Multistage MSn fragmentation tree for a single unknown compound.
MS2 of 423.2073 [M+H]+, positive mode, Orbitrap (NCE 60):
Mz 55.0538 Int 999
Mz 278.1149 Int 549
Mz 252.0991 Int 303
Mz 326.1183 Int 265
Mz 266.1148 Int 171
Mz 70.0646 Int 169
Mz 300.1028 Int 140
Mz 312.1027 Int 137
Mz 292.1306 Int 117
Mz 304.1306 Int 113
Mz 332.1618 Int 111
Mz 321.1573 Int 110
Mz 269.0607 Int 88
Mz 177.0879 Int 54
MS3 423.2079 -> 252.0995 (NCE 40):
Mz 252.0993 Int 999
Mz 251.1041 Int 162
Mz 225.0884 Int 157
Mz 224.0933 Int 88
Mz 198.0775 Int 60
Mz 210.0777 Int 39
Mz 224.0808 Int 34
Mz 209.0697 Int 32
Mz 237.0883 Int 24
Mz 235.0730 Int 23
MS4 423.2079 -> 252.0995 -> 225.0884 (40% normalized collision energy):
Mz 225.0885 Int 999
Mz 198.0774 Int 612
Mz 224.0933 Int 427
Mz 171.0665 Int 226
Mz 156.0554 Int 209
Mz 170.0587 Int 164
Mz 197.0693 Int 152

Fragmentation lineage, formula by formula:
C21H27N8S+ -(C9H17NS)-> C12H10N7+ -(CHN)-> C11H9N6+
{"formula": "C21H26N8S", "class": "Diazinanes / Piperazines", "name": "KHK-IN-1", "smiles": "CSc1ccccc1Nc1nc(N2CCNCC2)nc2c(NCC3CC3)ncnc12"}
